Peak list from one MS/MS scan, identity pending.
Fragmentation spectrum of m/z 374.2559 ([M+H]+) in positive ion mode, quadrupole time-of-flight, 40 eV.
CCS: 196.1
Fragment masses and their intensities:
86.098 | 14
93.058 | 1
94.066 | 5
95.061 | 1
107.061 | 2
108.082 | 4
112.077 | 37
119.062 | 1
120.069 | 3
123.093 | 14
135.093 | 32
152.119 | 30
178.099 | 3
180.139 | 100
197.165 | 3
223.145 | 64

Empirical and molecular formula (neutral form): C20H31N5O2. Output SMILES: Cn1ncc(C2CC2)c1CNC(=O)NC1CCC(C(=O)N2CCCCC2)C1.
